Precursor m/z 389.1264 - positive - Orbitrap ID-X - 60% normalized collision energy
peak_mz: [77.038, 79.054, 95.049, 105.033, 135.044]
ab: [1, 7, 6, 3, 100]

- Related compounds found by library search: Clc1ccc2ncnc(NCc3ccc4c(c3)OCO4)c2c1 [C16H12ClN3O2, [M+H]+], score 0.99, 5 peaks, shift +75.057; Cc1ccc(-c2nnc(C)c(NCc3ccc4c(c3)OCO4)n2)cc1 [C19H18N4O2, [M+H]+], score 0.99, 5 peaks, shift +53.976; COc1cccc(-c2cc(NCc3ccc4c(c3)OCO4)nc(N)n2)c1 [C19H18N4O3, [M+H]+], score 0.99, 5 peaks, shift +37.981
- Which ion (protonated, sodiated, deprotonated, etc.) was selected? [M+H]+
- Deduce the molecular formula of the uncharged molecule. C20H21ClN2O4
- For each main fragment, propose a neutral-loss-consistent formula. 135.044 C8H7O2+; 105.033 C7H5O+; 95.049 C6H7O+; 79.054 C6H7+
- Chemical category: Benzodioxoles
- Structure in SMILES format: O=C(COc1ccc(Cl)cc1)N1CCN(Cc2ccc3c(c2)OCO3)CC1
- Any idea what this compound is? fipexide
